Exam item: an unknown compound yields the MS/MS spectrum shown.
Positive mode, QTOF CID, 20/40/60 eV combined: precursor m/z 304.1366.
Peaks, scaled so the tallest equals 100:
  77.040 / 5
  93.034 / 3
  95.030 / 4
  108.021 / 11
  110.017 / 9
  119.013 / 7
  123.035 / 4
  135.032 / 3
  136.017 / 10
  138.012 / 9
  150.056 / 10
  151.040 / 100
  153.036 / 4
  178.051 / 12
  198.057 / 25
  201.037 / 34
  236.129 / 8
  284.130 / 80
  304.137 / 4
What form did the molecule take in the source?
[M+H]+
Neutral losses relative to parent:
FH (hydrogen fluoride) to 284.130
Give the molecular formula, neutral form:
C14H19F2NO4
Output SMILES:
COc1cccc(C(=O)NC(CO)C(C)C)c1OC(F)F
What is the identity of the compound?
2-(difluoromethoxy)-N-[(2S)-1-hydroxy-3-methylbutan-2-yl]-3-methoxybenzamide
